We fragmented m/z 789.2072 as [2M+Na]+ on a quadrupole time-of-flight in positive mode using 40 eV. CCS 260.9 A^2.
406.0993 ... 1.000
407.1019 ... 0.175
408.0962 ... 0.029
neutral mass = 383.1086
formula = C15H21N5O3S2
